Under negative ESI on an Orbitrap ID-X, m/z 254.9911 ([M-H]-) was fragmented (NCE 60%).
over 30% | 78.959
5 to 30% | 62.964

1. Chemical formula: C6H9O9P
2. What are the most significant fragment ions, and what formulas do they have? 78.959 O3P-; 62.964 O2P-
3. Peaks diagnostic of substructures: 78.959 = metaphosphate
4. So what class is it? Organoheterocyclic compounds > Dihydrofurans > Furanones
5. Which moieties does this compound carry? lactone; alcohol; phosphate
6. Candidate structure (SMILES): OCC(O)C1OC(=O)C(OP(=O)(O)O)=C1O
7. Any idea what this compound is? L-Ascorbic acid 2-phosphate
